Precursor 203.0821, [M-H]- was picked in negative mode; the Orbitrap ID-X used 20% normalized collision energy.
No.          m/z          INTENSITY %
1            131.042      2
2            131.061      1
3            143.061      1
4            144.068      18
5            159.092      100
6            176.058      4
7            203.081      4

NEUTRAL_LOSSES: CO2 (carbon dioxide) to 159.092. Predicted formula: C11H12N2O2. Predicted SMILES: CCc1nc2ccccc2n1CC(=O)O.
